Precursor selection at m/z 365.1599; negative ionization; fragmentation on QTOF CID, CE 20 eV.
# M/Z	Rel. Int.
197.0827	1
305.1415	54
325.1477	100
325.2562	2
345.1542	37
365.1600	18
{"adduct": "[M-H]-", "neutral_mass": "366.1667", "formula": "C18H21F3N4O", "smiles": "Cn1cc(Nc2cccc(NC(=O)C3CCCCC3C(F)(F)F)c2)cn1"}
